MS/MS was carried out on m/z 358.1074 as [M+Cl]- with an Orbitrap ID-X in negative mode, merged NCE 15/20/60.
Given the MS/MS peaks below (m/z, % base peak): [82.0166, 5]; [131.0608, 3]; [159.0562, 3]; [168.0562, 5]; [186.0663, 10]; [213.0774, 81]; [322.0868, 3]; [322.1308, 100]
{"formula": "C17H17N5O2", "smiles": "Cc1noc(C)c1CN1CC(O)=C(c2nc3ccccc3[nH]2)C1=N"}
